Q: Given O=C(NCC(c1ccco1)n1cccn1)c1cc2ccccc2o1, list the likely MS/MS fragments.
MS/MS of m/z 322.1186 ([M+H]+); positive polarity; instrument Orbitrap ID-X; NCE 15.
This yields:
productMz <- c(136.039, 145.029, 186.055, 254.081)
intensity <- c(7, 9, 2, 100)
label <- c("C7H6NO2+", "C9H5O2+", "C11H8NO2+", "C15H12NO3+")
